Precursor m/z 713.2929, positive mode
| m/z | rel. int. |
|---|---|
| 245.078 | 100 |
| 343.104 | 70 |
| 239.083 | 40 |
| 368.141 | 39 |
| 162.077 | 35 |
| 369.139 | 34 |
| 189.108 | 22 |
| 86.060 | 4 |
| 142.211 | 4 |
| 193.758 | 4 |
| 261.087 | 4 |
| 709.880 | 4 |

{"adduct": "[2M+Na]+", "formula": "C18H23N3O2S", "precursor_ion": "C36H46N6NaO4S2+", "groups": "amide; thioether; benzene ring; indole", "smiles": "CC(C)N(C)C(=O)C1CSCN1C(=O)Cc1c[nH]c2ccccc12", "instrument": "Bruker timsTOF Pro 2", "collision_energy": "60 eV", "ccs": "247.4"}
